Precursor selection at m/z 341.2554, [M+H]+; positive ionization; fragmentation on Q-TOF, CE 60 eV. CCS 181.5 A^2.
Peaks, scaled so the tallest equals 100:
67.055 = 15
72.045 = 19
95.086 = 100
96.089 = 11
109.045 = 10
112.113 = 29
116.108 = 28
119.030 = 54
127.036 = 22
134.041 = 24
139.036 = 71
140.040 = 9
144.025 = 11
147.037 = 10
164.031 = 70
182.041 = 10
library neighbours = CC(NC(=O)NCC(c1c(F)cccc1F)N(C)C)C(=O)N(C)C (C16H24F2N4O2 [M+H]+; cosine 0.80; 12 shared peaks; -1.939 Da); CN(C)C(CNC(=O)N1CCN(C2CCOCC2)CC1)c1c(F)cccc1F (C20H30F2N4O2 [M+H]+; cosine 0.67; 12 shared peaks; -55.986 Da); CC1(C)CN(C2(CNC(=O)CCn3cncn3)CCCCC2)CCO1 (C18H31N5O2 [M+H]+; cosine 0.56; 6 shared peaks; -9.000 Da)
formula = C17H32N4O3
rdbe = 4
smiles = CC1(C)CN(C2(CNC(=O)CCNC(N)=O)CCCCC2)CCO1
name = 3-(carbamoylamino)-N-{[1-(2,2-dimethylmorpholin-4-yl)cyclohexyl]methyl}propanamide
